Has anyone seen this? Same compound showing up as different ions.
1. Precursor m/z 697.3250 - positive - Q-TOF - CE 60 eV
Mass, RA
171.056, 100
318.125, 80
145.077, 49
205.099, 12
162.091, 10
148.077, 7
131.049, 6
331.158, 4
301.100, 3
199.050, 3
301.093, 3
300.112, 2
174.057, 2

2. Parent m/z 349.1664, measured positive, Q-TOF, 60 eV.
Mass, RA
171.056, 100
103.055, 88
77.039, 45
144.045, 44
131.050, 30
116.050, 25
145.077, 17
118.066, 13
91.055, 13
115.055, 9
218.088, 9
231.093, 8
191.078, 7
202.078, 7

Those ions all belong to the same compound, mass 348.1589 from 697.3250 as [2M+H]+; 348.1591 from 349.1664 as [M+H]+.
Proposed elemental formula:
C20H20N4O2
Fragment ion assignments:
from the [M+H]+ precursor, 171.056 C10H7N2O+; 144.045 C9H6NO+; 131.050 C9H7O+; 103.055 C8H7+; 77.039 C6H5+
Identify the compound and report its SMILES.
CNC(=O)c1cccc(CCNC(=O)c2c[nH]nc2-c2ccccc2)c1
